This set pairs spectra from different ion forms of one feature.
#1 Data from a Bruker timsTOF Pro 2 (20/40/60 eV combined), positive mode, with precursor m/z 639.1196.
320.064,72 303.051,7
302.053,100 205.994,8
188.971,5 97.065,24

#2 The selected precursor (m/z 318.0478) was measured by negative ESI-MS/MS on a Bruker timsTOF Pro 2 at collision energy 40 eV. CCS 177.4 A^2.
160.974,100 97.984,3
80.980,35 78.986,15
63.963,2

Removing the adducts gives 319.0562 from 639.1196 as [2M+H]+, 319.0551 from 318.0478 as [M-H]-.
Formula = C12H17NO5S2
Fragments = from the [M-H]- precursor, 160.974 C5H5O2S2-, 80.980 C4HS-, 78.986 CH3O2S-
Smiles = O=S(C)(=O)c1ccc(C(=O)NCC(CCC)C(=O)O)s1
